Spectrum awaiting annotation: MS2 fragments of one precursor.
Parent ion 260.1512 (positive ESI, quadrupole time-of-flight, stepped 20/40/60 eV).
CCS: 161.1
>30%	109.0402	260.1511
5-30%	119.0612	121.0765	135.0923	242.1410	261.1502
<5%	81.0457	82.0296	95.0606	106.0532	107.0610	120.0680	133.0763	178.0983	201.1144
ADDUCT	[M+H]+
NEUTRAL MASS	259.1433
PRECURSOR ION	C13H18N5O+
FRAGMENTS	242.1410 C13H16N5+; 135.0923 C8H11N2+; 121.0765 C7H9N2+; 119.0612 C7H7N2+; 109.0402 C5H5N2O+
NEUTRAL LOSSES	H2O (water) to 242.1410
FORMULA	C13H17N5O
RDBE	8
GROUPS	amide; imidazole; pyrazole
SMILES	Cn1cc(C(=O)NCC2CCn3ccnc3C2)cn1
NAME	N-({5H,6H,7H,8H-imidazo[1,2-a]pyridin-7-yl}methyl)-1-methyl-1H-pyrazole-4-carboxamide
